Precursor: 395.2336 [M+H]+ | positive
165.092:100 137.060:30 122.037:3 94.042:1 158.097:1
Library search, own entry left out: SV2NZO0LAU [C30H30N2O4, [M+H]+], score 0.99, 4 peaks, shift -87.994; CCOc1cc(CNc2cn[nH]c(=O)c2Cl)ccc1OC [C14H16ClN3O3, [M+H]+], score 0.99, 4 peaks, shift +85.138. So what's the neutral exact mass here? 394.2256. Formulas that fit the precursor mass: C17H30N8OS (0.0 ppm), C24H30N2O3 (+1.7 ppm), C21H37ClF2S (-2.4 ppm), C22H35O4P (-2.5 ppm), C19H36FO5P (-5.4 ppm); 54 CHNOPSFCl formulas within 10 ppm. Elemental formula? C24H30N2O3. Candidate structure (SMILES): C1CCC(=O)N1CCC1CN(Cc2ccc(OC)c(OCC)c2)c2ccccc21. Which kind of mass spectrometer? Bruker timsTOF Pro 2. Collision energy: 40 eV. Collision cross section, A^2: 195.8.
